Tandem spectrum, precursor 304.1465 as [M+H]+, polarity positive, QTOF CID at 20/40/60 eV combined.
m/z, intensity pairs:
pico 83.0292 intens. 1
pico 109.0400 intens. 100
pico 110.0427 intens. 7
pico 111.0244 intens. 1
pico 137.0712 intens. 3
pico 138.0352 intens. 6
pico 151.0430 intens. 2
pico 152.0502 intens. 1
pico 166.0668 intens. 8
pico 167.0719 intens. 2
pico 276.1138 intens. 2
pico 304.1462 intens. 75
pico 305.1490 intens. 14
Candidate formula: C16H18FN3O2
Candidate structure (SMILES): CCn1nc(C)cc1C(=O)N1CC(C)Oc2cc(F)ccc21
So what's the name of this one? 4-(1-ethyl-3-methyl-1H-pyrazole-5-carbonyl)-7-fluoro-2-methyl-3,4-dihydro-2H-1,4-benzoxazine
